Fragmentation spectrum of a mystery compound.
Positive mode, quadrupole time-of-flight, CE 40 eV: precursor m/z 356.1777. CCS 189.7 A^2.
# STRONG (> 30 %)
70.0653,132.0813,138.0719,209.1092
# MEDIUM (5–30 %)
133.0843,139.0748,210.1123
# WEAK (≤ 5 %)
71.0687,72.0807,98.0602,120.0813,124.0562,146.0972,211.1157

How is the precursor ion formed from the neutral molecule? [M+H]+. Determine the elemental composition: C20H22FN3O2. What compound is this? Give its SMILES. CC(C(=O)N1CCc2ccccc21)N(C)CC(=O)Nc1cccc(F)c1. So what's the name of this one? 2-{[1-(2,3-dihydro-1H-indol-1-yl)-1-oxopropan-2-yl](methyl)amino}-N-(3-fluorophenyl)acetamide.
